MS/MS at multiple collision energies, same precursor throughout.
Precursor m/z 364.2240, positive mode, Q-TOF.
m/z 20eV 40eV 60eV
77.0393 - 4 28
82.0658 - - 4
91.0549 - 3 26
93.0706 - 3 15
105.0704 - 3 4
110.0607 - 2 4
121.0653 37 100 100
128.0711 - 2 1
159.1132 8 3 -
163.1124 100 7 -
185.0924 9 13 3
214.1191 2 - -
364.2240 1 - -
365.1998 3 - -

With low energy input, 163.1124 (C11H15O+) is the prominent product ion; with high energy input, 121.0653 (C8H9O+) is.
Identify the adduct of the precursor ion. [M+H]+. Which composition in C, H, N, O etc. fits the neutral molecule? C19H29N3O4. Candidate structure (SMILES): CNC(=O)CC1CN(C(=O)NCc2ccc(C)cc2OC(C)C)CC1O.
